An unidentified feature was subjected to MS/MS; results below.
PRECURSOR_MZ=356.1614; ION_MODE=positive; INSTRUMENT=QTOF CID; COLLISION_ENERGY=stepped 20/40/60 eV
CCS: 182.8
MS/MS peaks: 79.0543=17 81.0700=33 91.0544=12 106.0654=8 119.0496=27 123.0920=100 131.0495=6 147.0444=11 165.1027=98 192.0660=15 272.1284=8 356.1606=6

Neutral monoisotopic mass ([M+H]+): 356.1614 - 1.0073 = 355.1541 Da
My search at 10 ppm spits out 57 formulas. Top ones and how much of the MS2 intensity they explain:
C12H21N9O2S +0.7 ppm, 100%
C19H21N3O4 +2.6 ppm, 100%
C14H22ClN7O2 +5.0 ppm, 100%
C13H22N7O3P +5.5 ppm, 100%
Equal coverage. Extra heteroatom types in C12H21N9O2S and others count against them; C19H21N3O4 stands (+2.6 ppm, RDBE 11).
Going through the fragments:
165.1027 C9H13N2O+, loss of C10H9NO3
123.0920 C7H11N2+, loss of C12H11NO4
119.0496 C8H7O+, loss of C11H15N3O3
81.0700 C6H9+, loss of C13H13N3O4
79.0543 C6H7+, loss of C13H15N3O4
Substructure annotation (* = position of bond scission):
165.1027 *C1(c2noc(C)n2)CCCCC1
119.0496 *Cc1ccccc1C(*)=O
81.0700 *C1(*)CCCCC1
All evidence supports C19H21N3O4 with the connectivity Cc1nc(C2(NC(=O)C3Cc4ccccc4C(=O)O3)CCCCC2)no1.
Closely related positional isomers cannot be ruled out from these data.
